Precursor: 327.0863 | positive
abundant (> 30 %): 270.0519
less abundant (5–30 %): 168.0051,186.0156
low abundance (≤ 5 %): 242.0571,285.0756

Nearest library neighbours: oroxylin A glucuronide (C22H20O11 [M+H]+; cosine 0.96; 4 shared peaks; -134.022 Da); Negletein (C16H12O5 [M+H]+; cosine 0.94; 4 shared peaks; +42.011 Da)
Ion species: [M+H]+
Calculate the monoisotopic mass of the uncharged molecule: 326.0790
Which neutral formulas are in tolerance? C18H14O6 (0.0 ppm), C14H10F4N4O (-0.2 ppm), C15H15FO7 (-3.5 ppm), C10H12FN8O2P (-4.5 ppm); 43 CHNOPSFCl formulas within 5 ppm
Proposed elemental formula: C18H14O6
Determine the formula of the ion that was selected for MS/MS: C18H15O6+
Fragment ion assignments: 285.0756 C16H13O5+, 270.0519 C15H10O5+
Determine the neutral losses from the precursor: C2H2O (ketene) to 285.0756
Which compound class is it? Phenylpropanoids and polyketides / Flavonoids
Compound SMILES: c1c(OC(C)=O)c(OC)c2oc(-c3ccccc3)cc(=O)c2c1O
Instrument: Orbitrap ID-X
Energy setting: NCE 60%
